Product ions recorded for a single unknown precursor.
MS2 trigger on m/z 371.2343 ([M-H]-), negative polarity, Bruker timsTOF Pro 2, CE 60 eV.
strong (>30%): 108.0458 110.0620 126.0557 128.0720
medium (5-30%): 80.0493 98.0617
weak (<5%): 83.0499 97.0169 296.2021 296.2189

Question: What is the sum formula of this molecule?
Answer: C22H32N2O3
Question: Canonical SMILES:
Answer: CC1(C)CCC(C)(C)c2cc(C(=O)NCC3(C(N)=O)CCOCC3)ccc21
